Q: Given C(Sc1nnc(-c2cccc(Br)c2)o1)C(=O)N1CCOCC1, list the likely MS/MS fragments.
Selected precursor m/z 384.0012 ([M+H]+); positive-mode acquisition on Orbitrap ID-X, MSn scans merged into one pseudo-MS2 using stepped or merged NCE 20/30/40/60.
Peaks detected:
| M/Z | abundance | annotation |
| ---: | ---: | ---: |
| 75.0228 | 0.10 | C6H3+ |
| 76.0306 | 0.21 | C6H4+ |
| 88.0755 | 0.19 | C4H10NO+ |
| 100.0754 | 0.11 | C5H10NO+ |
| 102.0463 | 0.35 |  |
| 118.0319 | 0.13 | C4H8NOS+ |
| 132.0476 | 0.13 | C5H10NOS+ |
| 154.9489 | 0.13 | C6H4Br+ |
| 160.0427 | 0.28 | C6H10NO2S+ |
| 172.9596 | 0.28 |  |
| 180.9648 | 0.23 |  |
| 182.9440 | 1.00 |  |
| 182.9551 | 0.40 |  |
| 236.9659 | 0.84 |  |
| 296.9331 | 0.37 | C10H6BrN2O2S+ |
| 384.0016 | 0.15 | C14H15BrN3O3S+ |
